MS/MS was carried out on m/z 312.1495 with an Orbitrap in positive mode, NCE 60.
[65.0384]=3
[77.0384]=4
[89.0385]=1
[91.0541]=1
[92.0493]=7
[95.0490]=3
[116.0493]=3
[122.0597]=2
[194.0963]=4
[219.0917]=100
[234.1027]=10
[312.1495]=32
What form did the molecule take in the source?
[M+H]+
What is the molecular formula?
C21H17N3
What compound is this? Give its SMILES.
Cc1ccc2nc(-c3ccccc3)nc(-c3ccc(N)cc3)c2c1
Compound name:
4-(6-methyl-2-phenylquinazolin-4-yl)aniline
